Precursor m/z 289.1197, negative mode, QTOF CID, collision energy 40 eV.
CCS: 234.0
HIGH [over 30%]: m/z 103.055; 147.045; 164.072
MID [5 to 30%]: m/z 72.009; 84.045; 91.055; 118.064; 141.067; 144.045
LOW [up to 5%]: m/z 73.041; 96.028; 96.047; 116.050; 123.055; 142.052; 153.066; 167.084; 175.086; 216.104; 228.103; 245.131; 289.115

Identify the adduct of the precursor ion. [M-H]-
Any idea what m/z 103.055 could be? C8H7-
Seeing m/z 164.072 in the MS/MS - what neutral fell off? C6H7NO2
MolecularFormula: C15H18N2O4
Anyone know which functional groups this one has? carboxylic acid; amide; lactam; benzene ring
Elucidated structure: O=C(CN1CCCC1=O)NC(Cc1ccccc1)C(=O)O
